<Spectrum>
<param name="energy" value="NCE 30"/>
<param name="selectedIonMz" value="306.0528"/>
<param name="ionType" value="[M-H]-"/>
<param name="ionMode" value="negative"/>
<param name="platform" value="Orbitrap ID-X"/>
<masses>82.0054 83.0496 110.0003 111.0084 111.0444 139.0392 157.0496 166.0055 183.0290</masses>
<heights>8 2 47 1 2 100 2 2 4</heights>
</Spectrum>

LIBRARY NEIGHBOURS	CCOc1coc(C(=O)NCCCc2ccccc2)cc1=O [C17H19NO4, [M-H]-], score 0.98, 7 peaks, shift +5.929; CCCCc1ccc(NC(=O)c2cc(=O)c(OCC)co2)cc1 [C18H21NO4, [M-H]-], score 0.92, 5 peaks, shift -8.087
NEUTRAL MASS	307.0611
FORMULA	C15H14ClNO4
SMILES	CCOc1coc(C(=O)NCc2ccccc2Cl)cc1=O
